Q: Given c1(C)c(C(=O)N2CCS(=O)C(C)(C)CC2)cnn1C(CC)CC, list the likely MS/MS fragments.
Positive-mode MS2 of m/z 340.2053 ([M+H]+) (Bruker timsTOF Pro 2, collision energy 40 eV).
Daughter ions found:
strong (>30%): 109.0404 [C5H5N2O+]
medium (5-30%): 179.1185 [C10H15N2O+] 88.0220 [C3H6NS+] 162.0959 [C7H16NOS+]
weak (<5%): 270.1280 [C12H20N3O2S+] 106.0330 [C3H8NOS+] 77.0060 [C2H5OS+]
